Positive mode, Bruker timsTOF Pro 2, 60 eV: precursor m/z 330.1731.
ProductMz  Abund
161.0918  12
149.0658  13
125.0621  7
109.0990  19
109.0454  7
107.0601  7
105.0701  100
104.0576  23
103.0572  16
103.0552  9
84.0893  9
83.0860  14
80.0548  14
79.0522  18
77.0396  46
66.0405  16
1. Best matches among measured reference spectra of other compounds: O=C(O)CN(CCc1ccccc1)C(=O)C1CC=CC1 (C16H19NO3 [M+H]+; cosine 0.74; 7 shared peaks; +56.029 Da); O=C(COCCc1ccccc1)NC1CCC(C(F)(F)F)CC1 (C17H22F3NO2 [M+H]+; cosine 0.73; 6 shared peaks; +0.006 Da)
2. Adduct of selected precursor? [M+H]+
3. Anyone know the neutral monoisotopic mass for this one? 329.1661
4. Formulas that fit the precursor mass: C19H24ClN3 (-0.2 ppm), C16H27NO4S (-0.8 ppm), C13H26ClF2N3O2 (-7.1 ppm), C12H27NO9 (-8.4 ppm); 34 CHNOPSFCl formulas within 10 ppm
5. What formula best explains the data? C16H27NO4S
6. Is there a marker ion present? 77.0396 = phenyl
7. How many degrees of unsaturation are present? 4
8. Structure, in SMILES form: Cc1ccc(C)c(S(=O)(=O)NC(CO)CC(O)C(C)(C)C)c1
